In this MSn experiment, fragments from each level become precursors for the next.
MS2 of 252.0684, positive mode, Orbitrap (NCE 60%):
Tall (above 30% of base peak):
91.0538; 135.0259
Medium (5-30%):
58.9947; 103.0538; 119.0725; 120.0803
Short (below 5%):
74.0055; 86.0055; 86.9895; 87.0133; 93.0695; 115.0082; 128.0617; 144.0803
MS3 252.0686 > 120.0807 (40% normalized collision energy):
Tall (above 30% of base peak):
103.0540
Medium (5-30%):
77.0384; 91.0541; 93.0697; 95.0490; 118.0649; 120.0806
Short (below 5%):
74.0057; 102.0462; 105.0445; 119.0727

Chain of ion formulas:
C12H14NO3S+ -(C4H4O3S)-> C8H10N+
Ionization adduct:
[M+H]+
Which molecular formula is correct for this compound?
C12H13NO3S
Connectivity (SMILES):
O=C(O)C1CSC(Cc2ccccc2)C(=O)N1
